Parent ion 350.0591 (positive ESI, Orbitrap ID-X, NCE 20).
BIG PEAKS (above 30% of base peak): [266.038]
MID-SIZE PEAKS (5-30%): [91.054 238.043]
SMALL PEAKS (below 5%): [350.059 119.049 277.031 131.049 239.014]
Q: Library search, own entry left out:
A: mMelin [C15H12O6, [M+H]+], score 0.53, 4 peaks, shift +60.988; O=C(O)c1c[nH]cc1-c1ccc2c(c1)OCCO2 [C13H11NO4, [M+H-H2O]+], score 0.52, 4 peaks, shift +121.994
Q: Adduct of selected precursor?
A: [M+H]+
Q: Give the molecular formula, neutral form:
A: C17H13ClFNO4
Q: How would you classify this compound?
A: Benzene and substituted derivatives / 2-phenoxypropionic acid esters
Q: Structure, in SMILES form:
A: C(C)(Oc1ccc(Oc2ncc(Cl)cc2F)cc1)C(=O)OCC#C
Q: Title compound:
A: Clodinafop-Propargyl
